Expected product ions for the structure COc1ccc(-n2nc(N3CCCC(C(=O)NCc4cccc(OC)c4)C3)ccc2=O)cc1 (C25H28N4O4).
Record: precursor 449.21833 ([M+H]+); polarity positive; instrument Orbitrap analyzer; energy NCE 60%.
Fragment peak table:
mz = [56.04921, 84.08030, 95.04892, 121.06428, 122.05947, 149.07039, 201.06560, 284.13846]
intensity = [0.14, 0.56, 0.15, 0.79, 1.00, 0.19, 0.60, 0.14]
assignment = ["C3H6N+", "C5H10N+", "C6H7O+", "C8H9O+", "C7H8NO+", "C8H9N2O+", "C11H9N2O2+", "C16H18N3O2+"]
